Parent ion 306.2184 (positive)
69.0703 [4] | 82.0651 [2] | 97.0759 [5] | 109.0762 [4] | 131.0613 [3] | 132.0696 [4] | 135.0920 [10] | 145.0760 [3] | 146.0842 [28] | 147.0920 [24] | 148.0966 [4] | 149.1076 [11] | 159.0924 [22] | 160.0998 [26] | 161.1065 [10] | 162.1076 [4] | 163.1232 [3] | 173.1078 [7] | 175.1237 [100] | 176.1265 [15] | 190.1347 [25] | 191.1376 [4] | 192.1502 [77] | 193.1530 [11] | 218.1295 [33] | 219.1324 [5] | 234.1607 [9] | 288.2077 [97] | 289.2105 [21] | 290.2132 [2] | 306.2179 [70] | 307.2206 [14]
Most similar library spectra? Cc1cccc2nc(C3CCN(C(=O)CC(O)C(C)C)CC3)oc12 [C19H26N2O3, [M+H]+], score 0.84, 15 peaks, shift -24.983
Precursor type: [M+H]+
Determine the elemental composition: C17H27N3O2
What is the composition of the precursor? C17H28N3O2+
Proposed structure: Cc1cc(C)nc(C2CCN(C(=O)CC(O)C(C)C)CC2)n1
MS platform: Bruker timsTOF Pro 2
Energy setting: 20/40/60 eV combined
CCS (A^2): 179.5
